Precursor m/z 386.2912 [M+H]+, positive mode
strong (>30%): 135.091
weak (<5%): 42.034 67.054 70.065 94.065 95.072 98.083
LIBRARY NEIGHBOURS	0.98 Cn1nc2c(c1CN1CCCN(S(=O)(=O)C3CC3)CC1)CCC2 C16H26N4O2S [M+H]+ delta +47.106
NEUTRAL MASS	385.2842
FORMULA	C22H35N5O
SMILES	CN1CCN(CC#CCOC2CCN(Cc3c4c(nn3C)CCC4)CC2)CC1
INSTRUMENT	Orbitrap ID-X
COLLISION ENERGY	NCE 60%
